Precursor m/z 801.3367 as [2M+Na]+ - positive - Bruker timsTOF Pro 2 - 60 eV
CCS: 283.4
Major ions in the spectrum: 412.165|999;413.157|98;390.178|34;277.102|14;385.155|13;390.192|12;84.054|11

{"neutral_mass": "389.1739", "formula": "C23H23N3O3", "smiles": "COc1ccccc1-c1nn(-c2ccccc2)cc1C(=O)N1CC(O)(C2CC2)C1"}
